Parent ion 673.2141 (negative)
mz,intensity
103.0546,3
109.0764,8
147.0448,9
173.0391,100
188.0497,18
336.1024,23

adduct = [2M-H]-
neutral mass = 337.1096
formula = C15H19N3O4S
rdbe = 8
smiles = CCn1cc(S(=O)(=O)NC(Cc2ccccc2)C(=O)O)nc1C
name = (2R)-2-(1-ethyl-2-methyl-1H-imidazole-4-sulfonamido)-3-phenylpropanoic acid
instrument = Bruker timsTOF Pro 2
collision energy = 60 eV
ccs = 254.8
